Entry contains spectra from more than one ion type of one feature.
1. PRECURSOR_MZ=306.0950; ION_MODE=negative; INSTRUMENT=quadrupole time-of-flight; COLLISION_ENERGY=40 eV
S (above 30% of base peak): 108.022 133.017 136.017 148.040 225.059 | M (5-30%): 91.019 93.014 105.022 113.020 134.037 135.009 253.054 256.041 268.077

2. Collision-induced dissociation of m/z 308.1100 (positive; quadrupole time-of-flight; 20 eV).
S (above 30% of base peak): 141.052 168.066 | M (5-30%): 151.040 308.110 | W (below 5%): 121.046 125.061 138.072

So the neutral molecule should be 307.1023 from 306.0950 as [M-H]-, 307.1027 from 308.1100 as [M+H]+.
What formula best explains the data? C16H15F2NO3. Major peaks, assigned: from the [M-H]- precursor, 225.059 C14H8FNO-, 148.040 C8H6NO2-, 133.017 C7H3NO2-, 108.022 C6H4O2-, 105.022 C6H3NO-. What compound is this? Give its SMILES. C(=O)(NC(C)c1ccc(F)cc1F)c1ccc(OC)cc1O.
